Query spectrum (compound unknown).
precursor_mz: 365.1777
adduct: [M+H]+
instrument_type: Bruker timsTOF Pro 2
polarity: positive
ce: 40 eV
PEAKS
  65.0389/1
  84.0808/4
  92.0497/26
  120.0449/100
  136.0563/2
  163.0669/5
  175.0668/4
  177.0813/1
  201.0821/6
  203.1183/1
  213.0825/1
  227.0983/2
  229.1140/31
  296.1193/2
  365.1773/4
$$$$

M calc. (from [M+H]+): 365.1777 - 1.0073 = 364.1704 Da
68 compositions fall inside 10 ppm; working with C21H21FN4O (+1.3 ppm; RDBE 13).
Can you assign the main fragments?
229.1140 C14H14FN2+, loss of C7H8N2O
201.0821 C12H10FN2+, loss of C9H12N2O
175.0668 C10H8FN2+, loss of C11H14N2O
163.0669 C9H8FN2+, loss of C12H14N2O
120.0449 C7H6NO+, loss of C14H16FN3
92.0497 C6H6N+, loss of C15H16FN3O
84.0808 C5H10N+, loss of C16H12FN3O; tetrahydropyridinium (piperidine type)
Record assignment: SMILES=Cc1ccc(C(=O)N2CCCCC2c2ncc(-c3cccc(F)c3)[nH]2)cn1; formula=C21H21FN4O
